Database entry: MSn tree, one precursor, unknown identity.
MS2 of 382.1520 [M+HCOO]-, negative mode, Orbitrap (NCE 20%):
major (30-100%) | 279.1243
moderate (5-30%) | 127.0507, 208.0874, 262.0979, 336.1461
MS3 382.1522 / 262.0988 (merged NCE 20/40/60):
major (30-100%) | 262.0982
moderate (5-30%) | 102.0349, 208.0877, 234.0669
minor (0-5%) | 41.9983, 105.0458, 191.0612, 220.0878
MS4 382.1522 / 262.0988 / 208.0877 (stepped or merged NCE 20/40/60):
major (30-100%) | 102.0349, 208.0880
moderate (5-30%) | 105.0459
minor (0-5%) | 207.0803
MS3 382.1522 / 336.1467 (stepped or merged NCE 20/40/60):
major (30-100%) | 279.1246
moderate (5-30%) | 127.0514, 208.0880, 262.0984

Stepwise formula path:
C19H20N5O4-, minus C3H8N2O3 gives C16H12N3O-, minus C3H2O gives C13H10N3-
C19H20N5O4-, minus CH2O2 gives C18H18N5O2-
formula: C18H19N5O2
smiles: CNC(=O)NCCC(=O)Nc1ccc(-n2ncc3ccccc32)cc1
